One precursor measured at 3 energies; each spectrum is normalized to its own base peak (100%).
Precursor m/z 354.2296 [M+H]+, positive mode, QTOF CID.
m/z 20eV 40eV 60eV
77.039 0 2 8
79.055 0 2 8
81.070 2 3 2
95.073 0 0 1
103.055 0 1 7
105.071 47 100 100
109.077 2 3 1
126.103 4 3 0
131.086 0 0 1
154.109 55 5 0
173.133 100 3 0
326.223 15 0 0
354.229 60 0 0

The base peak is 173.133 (C13H17+) when the collision energy is low and 105.071 (C8H9+) when it is high.
Identify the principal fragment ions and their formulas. 173.133 C13H17+; 154.109 C6H12N5+; 105.071 C8H9+. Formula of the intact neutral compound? C20H27N5O. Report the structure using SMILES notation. Cc1ccccc1C(C(=O)N1CCC(c2nn[nH]n2)CC1)C1CCCC1. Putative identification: 2-cyclopentyl-2-(2-methylphenyl)-1-[4-(2H-1,2,3,4-tetrazol-5-yl)piperidin-1-yl]ethan-1-one.
